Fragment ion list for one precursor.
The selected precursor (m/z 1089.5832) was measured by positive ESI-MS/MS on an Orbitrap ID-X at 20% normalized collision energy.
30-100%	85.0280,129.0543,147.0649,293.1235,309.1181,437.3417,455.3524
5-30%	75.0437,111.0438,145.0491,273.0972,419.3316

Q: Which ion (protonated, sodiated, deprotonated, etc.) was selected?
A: [M+H]+
Q: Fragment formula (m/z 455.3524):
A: C30H47O3+
Q: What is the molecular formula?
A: C54H88O22
Q: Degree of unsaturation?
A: 11
Q: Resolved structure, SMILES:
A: C12(C)CCC3C(C)(CO)C(OC4OC(CO)C(O)C(OC5OC(CO)C(OC6OC(C)C(O)C(O)C6O)C(O)C5O)C4OC4OC(C)C(O)C(O)C4O)CCC3(C)C1C=CC13OCC4(CCC(C)(C)CC41)C(O)CC23C
